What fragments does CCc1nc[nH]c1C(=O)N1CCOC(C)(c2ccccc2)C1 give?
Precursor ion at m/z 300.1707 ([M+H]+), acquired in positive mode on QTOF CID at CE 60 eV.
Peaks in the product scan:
m/z	height	Ion
123.056	1.00	C6H7N2O+
95.061	0.23	C5H7N2+
108.033	0.22	C5H4N2O+
115.055	0.18	C9H7+
80.038	0.15	C4H4N2+
117.067	0.12
91.055	0.11	C7H7+
121.041	0.08	C6H5N2O+
CCS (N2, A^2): 169.5
